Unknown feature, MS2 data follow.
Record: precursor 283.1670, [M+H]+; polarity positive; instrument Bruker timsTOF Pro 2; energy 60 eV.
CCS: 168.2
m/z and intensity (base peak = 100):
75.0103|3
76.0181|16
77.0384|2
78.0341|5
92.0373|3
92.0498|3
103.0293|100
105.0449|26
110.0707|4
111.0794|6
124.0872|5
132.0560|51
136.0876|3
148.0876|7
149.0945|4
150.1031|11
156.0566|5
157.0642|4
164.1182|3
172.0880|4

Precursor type [M+H]+; M(neutral) = 283.1670 - 1.0073 = 282.1597 Da.
Note: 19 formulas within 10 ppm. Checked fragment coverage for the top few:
C15H18N6 +1.5 ppm, 99%
C12H19FN6O -2.5 ppm, 97%
C14H23ClN4 -5.0 ppm, 37%
C14H22N2O4 +6.3 ppm, 21%
C9H20F2N6O2 -6.6 ppm, 7%
Fragment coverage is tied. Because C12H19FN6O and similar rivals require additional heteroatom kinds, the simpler C15H18N6 is chosen (+1.5 ppm; RDBE 10).
The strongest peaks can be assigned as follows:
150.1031 C8H12N3+, loss of C7H7N3
132.0560 C7H6N3+, loss of C8H13N3
105.0449 C6H5N2+, loss of C9H14N4
103.0293 C6H3N2+, loss of C9H16N4
76.0181 C5H2N+, loss of C10H17N5
Structural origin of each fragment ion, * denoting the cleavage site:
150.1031 *C1CCc2nnc(CC)n2C1
132.0560 *CNc1ccc(C#N)cn1
105.0449 *c1ccc(C#N)cn1
103.0293 *c1ccc(C#N)cn1
The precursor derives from 6-[({3-ethyl-5H,6H,7H,8H-[1,2,4]triazolo[4,3-a]pyridin-6-yl}methyl)amino]pyridine-3-carbonitrile (C15H18N6), SMILES CCc1nnc2n1CC(CNc1ccc(C#N)cn1)CC2.
